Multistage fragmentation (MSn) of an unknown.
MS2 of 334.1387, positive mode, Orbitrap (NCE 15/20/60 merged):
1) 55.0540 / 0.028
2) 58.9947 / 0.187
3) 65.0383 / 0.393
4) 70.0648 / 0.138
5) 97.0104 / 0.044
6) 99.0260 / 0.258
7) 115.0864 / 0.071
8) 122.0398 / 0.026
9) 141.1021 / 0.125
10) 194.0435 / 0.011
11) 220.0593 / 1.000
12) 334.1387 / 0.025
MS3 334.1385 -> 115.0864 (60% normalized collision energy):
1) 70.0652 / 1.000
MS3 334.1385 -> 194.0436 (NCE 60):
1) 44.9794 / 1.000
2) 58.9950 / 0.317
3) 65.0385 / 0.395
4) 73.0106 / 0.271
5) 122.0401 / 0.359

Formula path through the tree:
C17H21FN3OS+ -(C12H10FNS)-> C5H11N2O+
C17H21FN3OS+ -(C7H12N2O)-> C10H9FNS+
ADDUCT: [M+H]+
FORMULA: C17H20FN3OS
SMILES: Cc1nc(-c2ccc(F)cc2)sc1C(C)NC(=O)C1CCCN1
